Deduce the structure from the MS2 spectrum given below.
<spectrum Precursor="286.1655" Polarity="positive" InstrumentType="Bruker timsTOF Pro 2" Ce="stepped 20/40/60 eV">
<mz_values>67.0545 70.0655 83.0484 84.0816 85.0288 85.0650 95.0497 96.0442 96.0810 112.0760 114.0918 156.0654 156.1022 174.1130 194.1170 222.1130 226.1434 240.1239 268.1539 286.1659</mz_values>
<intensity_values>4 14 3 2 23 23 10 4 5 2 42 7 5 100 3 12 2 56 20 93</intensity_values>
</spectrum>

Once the [M+H]+ adduct is accounted for, M = 286.1655 - 1.0073 = 285.1582 Da.
Neutral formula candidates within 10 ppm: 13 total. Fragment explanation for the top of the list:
C14H23NO5 +2.1 ppm, 94%
C12H25F2NO2S +2.9 ppm, 52%
C8H24N5O4P +5.7 ppm, 80%
Of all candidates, C14H23NO5 explains the product ions best (+2.1 ppm, RDBE 4).
What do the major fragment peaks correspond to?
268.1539 C14H22NO4+, loss of water (H2O)
240.1239 C12H18NO4+, loss of ethanol (C2H6O)
174.1130 C8H16NO3+, loss of C6H8O2
114.0918 C6H12NO+, loss of C8H12O4
85.0650 C5H9O+, loss of C9H15NO4
85.0288 C4H5O2+, loss of C10H19NO3
70.0655 C4H8N+, loss of C10H16O5
Bond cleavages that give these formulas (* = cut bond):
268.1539 *C(=O)CCN(CC1CCCO1)C(=O)C1CC1OCC
240.1239 *C1CC1C(=O)N(CCC(=O)O)CC1CCCO1
174.1130 *N(CCC(=O)O)CC1CCCO1
114.0918 *CN(*)CC1CCCO1
All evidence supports C14H23NO5 with the connectivity CCOC1CC1C(=O)N(CCC(=O)O)CC1CCCO1.
